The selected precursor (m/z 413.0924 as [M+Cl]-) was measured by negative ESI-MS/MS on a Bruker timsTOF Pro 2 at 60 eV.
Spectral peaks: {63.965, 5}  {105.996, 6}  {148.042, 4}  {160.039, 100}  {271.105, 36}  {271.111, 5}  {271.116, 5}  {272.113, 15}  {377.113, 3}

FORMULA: C16H21F3N2O3S
FRAGMENTS: 160.039 C7H5F3N-; 105.996 C2H4NO2S-
SMILES: CCCS(=O)(=O)N1CCCC(C(=O)Nc2cccc(C(F)(F)F)c2)C1
NAME: 1-(propane-1-sulfonyl)-N-[3-(trifluoromethyl)phenyl]piperidine-3-carboxamide
